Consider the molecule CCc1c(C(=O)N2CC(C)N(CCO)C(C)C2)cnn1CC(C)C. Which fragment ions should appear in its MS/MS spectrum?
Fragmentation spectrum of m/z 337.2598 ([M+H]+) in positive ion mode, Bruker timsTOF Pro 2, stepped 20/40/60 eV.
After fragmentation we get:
337.260 = 0.385 <C18H33N4O2+>, 223.145 = 0.027, 179.119 = 0.891 <C10H15N2O+>, 141.139 = 0.031 <C8H17N2+>, 123.056 = 1.000 <C6H7N2O+>, 108.032 = 0.025, 95.061 = 0.073 <C5H7N2+>
